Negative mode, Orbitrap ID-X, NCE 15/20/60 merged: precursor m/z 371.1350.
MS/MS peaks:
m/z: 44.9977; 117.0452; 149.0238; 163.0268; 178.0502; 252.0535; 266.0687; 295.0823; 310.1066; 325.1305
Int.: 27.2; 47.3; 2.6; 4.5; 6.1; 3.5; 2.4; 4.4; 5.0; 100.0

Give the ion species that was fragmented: [M+HCOO]-
Which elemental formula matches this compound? C17H18N4O3
Structure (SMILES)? COc1cc(-c2nnn(-c3ccccc3)c2N)cc(OC)c1OC
